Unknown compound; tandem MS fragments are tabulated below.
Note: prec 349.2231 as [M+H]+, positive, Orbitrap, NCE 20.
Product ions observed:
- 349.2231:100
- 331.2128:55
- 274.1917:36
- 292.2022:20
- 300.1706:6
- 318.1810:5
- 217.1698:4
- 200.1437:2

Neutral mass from [M+H]+: 349.2231 - 1.0073 = 348.2158 Da.
Accurate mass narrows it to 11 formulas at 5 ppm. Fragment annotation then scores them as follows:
C18H28N4O3 -0.9 ppm, 96%
C13H29ClN8O +1.5 ppm, 91%
C12H29N8O2P +2.1 ppm, 48%
C11H28N10OS -2.9 ppm, 63%
Annotation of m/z 217.1698 as C14H21N2+ requires C18H28N4O3; C13H29ClN8O cannot supply it.
Fragment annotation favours C18H28N4O3, with a -0.9 ppm error and RDBE of 7.
Here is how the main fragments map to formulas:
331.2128 C18H27N4O2+, loss of water (H2O)
318.1810 C17H24N3O3+, loss of methylamine (CH5N)
300.1706 C17H22N3O2+, loss of CH7NO
292.2022 C16H26N3O2+, loss of C2H3NO
274.1917 C16H24N3O+, loss of C2H5NO2
Best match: c1cccc(C(O)CN2CCC(CNC(=O)CNC(=O)NC)CC2)c1 [C18H28N4O3]
